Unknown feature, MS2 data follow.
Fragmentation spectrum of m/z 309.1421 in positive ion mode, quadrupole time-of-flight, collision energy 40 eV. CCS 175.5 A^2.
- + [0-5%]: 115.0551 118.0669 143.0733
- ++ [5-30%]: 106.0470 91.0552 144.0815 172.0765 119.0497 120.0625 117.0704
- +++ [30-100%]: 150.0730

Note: [M+H]+ assumed; M = 309.1421 - 1.0073 = 308.1348 Da.
Accurate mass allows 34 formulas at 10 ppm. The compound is C16H18F2N2O2 (+3.9 ppm, 8 rings plus double bonds).
What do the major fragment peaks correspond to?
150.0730 C6H10F2NO+, loss of C10H9NO
120.0625 C5H8F2N+, loss of C11H11NO2
115.0551 C6H8FO+, loss of C10H11FN2O
106.0470 C4H6F2N+, loss of C12H13NO2
91.0552 C4H8FO+, loss of C12H11FN2O
Substructures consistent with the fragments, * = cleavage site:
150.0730 *CN1CCOCC(F)(F)C1
Taken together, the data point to 6,6-difluoro-4-{[3-(4-methylphenyl)-1,2-oxazol-5-yl]methyl}-1,4-oxazepane (C16H18F2N2O2; Cc1ccc(-c2cc(CN3CCOCC(F)(F)C3)on2)cc1).
